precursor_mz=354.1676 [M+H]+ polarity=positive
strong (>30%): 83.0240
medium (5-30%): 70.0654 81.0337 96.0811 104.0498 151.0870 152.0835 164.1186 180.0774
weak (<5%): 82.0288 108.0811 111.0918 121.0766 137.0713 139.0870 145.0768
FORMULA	C17H19N7O2
RDBE	12
SMILES	Cc1noc(C2CCCN2C(=O)C(C)n2nnc(-c3ccccc3)n2)n1
INSTRUMENT	Bruker timsTOF Pro 2
COLLISION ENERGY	40 eV
CCS	183.5
